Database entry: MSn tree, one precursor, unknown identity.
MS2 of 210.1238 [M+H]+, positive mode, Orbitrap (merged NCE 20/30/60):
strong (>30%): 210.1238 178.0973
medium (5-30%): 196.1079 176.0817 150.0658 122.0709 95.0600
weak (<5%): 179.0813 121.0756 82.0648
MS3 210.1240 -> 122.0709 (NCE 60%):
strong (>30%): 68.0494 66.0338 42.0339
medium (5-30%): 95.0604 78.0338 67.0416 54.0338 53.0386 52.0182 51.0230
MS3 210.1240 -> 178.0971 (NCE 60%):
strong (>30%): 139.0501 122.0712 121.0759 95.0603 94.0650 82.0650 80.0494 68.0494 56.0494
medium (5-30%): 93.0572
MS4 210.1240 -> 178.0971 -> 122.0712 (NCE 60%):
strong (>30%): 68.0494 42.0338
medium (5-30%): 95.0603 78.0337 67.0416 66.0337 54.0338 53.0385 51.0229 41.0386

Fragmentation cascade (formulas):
C10H16N3O2+ -(C4H8O2)-> C6H8N3+
C10H16N3O2+ -(CH4O)-> C9H12N3O+ -(C3H4O)-> C6H8N3+
1. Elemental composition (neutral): C10H15N3O2
2. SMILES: COC(=O)c1cnc(C2CCNCC2)[nH]1
3. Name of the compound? methyl 2-(piperidin-4-yl)-1H-imidazole-4-carboxylate
